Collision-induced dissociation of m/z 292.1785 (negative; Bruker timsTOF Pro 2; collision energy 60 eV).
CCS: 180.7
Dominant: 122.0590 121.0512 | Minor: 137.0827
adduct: [M-H]-
neutral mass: 293.1852
candidate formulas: C14H23N5O2 (+2.1 ppm), C12H28N3O3P (-3.6 ppm), C13H27NO6 (+6.6 ppm); 8 CHNOPSFCl formulas within 10 ppm
formula: C14H23N5O2
smiles: COCC1(CNC(=O)Nc2cnc(N(C)C)nc2)CCC1
